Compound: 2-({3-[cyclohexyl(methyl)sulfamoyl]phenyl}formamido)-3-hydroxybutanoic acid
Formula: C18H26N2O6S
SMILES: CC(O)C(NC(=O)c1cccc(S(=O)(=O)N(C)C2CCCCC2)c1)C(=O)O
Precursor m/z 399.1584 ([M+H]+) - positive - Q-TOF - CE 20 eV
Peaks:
0-5% at m/z 232.133.
5-30% at m/z 74.060 [C3H8NO+],198.022 [C8H8NO3S+],216.033 [C8H10NO4S+],271.075 [C11H15N2O4S+],282.100,298.111,299.070 [C12H15N2O5S+],319.080,353.153 [C17H25N2O4S+],381.146 [C18H25N2O5S+],399.158 [C18H27N2O6S+].
30-100% at m/z 102.055 [C4H8NO2+],280.100 [C14H18NO3S+],317.080 [C12H17N2O6S+].
CCS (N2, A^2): 201.8
